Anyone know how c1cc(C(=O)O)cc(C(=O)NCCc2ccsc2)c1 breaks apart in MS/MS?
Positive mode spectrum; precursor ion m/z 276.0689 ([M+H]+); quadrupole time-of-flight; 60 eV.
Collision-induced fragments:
+++ >30%: 65.039 77.039 111.027 121.029 | ++ 5-30%: 67.055 75.024 78.047 85.011 93.034 103.019 109.011 149.024 | + <5%: 70.996 74.016
